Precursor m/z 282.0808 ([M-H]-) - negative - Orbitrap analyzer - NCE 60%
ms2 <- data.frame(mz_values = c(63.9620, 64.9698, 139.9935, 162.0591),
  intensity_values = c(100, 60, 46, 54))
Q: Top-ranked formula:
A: C13H17NO4S
Q: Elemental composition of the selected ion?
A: C13H16NO4S-
Q: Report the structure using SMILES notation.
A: CC1CCCN(S(=O)(=O)c2ccc(C(=O)O)cc2)C1
